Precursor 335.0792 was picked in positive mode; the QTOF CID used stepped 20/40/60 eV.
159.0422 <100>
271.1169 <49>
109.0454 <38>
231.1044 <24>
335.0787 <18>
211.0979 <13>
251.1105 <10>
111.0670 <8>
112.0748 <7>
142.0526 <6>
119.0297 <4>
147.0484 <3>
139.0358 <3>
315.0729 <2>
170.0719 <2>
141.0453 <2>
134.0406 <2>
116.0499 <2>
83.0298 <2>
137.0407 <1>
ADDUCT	[M+H]+
CANDIDATE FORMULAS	C8H17Cl2FN6O3 (-1.2 ppm), C12H13F3N4O2S (+2.4 ppm), C10H17ClF2N2O6 (-7.2 ppm), C10H21F2N2O2PS2 (-9.2 ppm); 102 CHNOPSFCl formulas within 10 ppm
FORMULA	C12H13F3N4O2S
FRAGMENTS	159.0422 C8H6F3+, 111.0670 C4H7N4+, 109.0454 C7H6F+
SMILES	Cc1nc(NS(=O)(=O)Cc2ccccc2C(F)(F)F)n(C)n1
